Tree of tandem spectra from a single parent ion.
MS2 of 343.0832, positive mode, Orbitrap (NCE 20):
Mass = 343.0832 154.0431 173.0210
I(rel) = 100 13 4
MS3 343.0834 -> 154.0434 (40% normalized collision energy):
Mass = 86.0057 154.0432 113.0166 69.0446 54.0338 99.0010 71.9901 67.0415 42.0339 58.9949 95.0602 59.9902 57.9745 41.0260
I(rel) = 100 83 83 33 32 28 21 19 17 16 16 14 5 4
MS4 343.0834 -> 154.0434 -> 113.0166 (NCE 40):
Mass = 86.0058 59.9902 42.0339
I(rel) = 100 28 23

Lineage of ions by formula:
C14H14F3N4OS+ -(C8H6F3NO)-> C6H8N3S+ -(C2H3N)-> C4H5N2S+
- Fragmented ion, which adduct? [M+H]+
- Identify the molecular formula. C14H13F3N4OS
- Enter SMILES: Cc1nnc(N2CC(NC(=O)c3ccccc3C(F)(F)F)C2)s1
